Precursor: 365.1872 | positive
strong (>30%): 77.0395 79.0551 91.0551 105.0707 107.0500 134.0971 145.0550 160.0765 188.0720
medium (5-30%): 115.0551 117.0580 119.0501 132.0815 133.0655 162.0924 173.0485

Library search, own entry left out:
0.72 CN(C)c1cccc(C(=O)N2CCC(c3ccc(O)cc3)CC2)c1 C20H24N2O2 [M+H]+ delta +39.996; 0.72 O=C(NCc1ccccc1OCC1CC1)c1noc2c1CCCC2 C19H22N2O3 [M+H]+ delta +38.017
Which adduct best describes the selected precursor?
[M+H]+
Computed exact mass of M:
364.1787
What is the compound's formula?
C22H24N2O3
Formula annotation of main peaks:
188.0720 C11H10NO2+, 160.0765 C10H10NO+, 134.0971 C9H12N+, 107.0500 C7H7O+, 91.0551 C7H7+
Suggested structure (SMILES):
C(NC(=O)c1ccc2c(c1)NC(=O)C2(C)C)c1ccccc1OCC1CC1
What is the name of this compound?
N-{[2-(cyclopropylmethoxy)phenyl]methyl}-3,3-dimethyl-2-oxo-2,3-dihydro-1H-indole-6-carboxamide
Instrument:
Bruker timsTOF Pro 2
Collision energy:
60 eV
Collision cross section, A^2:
198.5
